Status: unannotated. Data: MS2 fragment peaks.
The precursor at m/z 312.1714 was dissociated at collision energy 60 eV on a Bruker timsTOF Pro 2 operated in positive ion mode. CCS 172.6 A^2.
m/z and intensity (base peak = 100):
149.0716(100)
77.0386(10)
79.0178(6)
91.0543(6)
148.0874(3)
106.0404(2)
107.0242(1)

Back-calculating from [M+H]+, 312.1714 - 1.0073 yields a neutral mass of 311.1641 Da.
formula_candidates=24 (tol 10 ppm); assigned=C18H21N3O2; error=+2.4 ppm; rdbe=10
Fragments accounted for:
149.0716 C8H9N2O+, loss of C10H13NO
148.0874 C8H10N3+, loss of C10H12O2
91.0543 C7H7+, loss of C11H15N3O2; benzyl/tropylium
79.0178 C5H3O+, loss of C13H19N3O
77.0386 C6H5+, loss of C12H17N3O2; phenyl
Assign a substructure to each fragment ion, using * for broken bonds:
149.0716 *C(=O)c1cc2n(n1)CCCC2
91.0543 *Cc1ccccc1*
77.0386 *c1ccccc1*
So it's CC1CN(C(=O)c2cc3n(n2)CCCC3)Cc2ccccc2O1, which fits C18H21N3O2.
